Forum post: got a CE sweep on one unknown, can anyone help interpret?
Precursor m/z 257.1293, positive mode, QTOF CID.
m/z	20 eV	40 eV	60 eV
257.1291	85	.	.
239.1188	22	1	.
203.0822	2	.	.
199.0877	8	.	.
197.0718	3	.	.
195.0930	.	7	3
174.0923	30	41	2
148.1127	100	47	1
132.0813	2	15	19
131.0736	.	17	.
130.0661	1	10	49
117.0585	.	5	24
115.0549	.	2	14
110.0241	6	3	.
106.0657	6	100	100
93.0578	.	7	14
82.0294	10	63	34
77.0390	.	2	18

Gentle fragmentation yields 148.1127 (C10H14N+) as the main ion, while stronger fragmentation makes 106.0657 (C7H8N+) the main ion.
{"adduct": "[M+H]+", "fragments": "239.1188 C15H15N2O+; 174.0923 C11H12NO+; 148.1127 C10H14N+; 132.0813 C9H10N+; 131.0736 C9H9N+; 130.0661 C9H8N+; 117.0585 C8H7N+; 115.0549 C9H7+", "formula": "C15H16N2O2", "smiles": "CC1(C)Cc2ccccc2N1C(=O)Cc1ccon1"}
